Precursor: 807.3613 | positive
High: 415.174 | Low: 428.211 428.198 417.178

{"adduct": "[2M+Na]+", "formula": "C22H24N4O3", "instrument": "Bruker timsTOF Pro 2", "collision_energy": "40 eV", "ccs": "269.2"}
